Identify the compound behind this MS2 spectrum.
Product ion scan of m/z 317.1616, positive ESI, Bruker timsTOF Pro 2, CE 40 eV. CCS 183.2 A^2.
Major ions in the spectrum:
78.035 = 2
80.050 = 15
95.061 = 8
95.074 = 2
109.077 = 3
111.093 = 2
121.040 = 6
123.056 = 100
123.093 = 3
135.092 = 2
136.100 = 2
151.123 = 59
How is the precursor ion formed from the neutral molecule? [M+H]+. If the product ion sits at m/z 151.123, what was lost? C7H6N2O3. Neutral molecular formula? C16H20N4O3. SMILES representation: c1cnc(C(=O)NC(CC)c2c(C)nn(C)c2C)cc1C(=O)O. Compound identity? 2-{[1-(1,3,5-trimethyl-1H-pyrazol-4-yl)propyl]carbamoyl}pyridine-4-carboxylic acid.
